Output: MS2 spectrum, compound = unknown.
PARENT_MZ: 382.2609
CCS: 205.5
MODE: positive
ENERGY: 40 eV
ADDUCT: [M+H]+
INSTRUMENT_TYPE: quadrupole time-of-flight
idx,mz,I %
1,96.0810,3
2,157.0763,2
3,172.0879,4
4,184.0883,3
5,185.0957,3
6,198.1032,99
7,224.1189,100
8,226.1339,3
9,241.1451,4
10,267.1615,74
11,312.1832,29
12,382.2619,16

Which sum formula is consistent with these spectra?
C22H31N5O
Deduced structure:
c1(-c2nccc(N3CCN(C(C)C(=O)NC(C)(C)CC)CC3)n2)ccccc1
